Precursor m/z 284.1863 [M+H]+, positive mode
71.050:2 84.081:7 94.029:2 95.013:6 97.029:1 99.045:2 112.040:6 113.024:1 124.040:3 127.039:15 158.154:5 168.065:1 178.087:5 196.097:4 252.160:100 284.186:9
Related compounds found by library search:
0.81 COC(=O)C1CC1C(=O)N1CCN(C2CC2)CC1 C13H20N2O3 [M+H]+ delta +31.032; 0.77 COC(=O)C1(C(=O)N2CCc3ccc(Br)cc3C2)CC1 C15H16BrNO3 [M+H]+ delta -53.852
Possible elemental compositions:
C15H25NO4 (+2.3 ppm), C13H27F2NOS (+3.1 ppm), C10H26ClN5O2 (+5.4 ppm), C13H22FN5O (-6.4 ppm); 11 CHNOPSFCl formulas within 10 ppm
MolecularFormula:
C15H25NO4
The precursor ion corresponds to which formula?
C15H26NO4+
Which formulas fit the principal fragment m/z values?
252.160 C14H22NO3+; 127.039 C6H7O3+; 84.081 C5H10N+
Name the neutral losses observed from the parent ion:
CH4O (methanol) to 252.160
Any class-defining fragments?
84.081 = tetrahydropyridinium (piperidine type)
Identify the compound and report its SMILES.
COC(=O)C1CC1C(=O)N1CCC(OCC(C)C)CC1
Instrument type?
Bruker timsTOF Pro 2
CE:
stepped 20/40/60 eV
